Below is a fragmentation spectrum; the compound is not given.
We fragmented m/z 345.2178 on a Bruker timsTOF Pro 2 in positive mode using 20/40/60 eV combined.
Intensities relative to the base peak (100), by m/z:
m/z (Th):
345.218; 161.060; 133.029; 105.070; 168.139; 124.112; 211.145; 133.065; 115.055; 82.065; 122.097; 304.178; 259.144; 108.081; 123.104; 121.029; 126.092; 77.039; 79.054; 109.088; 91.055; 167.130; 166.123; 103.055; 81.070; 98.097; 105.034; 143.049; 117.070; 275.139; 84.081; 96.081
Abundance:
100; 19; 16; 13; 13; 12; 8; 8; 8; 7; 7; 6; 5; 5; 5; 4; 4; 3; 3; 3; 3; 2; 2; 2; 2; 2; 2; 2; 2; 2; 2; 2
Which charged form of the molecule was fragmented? [M+H]+. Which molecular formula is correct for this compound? C20H28N2O3. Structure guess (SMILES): C=CCOc1ccccc1C(=O)NC1CCN(C2CCOCC2)CC1.
